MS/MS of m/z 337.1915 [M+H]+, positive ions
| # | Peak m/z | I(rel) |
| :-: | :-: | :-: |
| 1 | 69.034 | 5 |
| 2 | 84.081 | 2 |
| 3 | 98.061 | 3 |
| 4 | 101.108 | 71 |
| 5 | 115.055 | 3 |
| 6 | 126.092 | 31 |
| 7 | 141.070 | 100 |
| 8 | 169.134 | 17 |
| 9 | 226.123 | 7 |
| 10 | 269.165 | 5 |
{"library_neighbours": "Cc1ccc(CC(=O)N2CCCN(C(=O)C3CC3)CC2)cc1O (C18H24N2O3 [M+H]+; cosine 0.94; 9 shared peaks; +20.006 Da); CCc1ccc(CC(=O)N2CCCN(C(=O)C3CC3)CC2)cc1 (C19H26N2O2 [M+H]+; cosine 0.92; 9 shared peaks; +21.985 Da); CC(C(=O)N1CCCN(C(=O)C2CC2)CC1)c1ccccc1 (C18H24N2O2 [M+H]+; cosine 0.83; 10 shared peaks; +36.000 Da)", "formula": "C21H24N2O2", "fragments": "141.070 C11H9+, 126.092 C7H12NO+, 101.108 C5H13N2+", "smiles": "O=C(Cc1cccc2ccccc12)N1CCCN(C(=O)C2CC2)CC1", "name": "1-(4-cyclopropanecarbonyl-1,4-diazepan-1-yl)-2-(naphthalen-1-yl)ethan-1-one", "instrument": "Bruker timsTOF Pro 2", "collision_energy": "40 eV", "ccs": "177.9"}
